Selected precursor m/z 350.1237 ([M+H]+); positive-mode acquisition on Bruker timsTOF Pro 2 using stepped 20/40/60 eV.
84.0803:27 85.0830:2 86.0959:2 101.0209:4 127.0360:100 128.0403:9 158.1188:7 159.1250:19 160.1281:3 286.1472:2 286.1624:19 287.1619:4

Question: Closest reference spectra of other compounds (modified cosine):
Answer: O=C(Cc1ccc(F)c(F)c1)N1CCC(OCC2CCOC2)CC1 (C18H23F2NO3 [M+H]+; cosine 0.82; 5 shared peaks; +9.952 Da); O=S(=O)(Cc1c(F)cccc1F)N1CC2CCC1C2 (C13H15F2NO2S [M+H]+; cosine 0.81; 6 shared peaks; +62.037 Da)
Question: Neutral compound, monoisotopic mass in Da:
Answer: 349.1159
Question: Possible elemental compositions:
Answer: C8H21F2N7O2S2 (-0.6 ppm), C15H21F2NO4S (+1.4 ppm), C11H20N5O6P (+3.7 ppm); 76 CHNOPSFCl formulas within 10 ppm
Question: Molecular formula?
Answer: C15H21F2NO4S
Question: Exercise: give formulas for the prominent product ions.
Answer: 159.1250 C8H17NO2+, 127.0360 C7H5F2+, 84.0803 C5H10N+
Question: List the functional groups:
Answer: methoxy; sulfonamide; benzene ring; morpholine; aryl fluoride
Question: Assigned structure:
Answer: COCC1CN(S(=O)(=O)Cc2c(F)cccc2F)CC(C)(C)O1
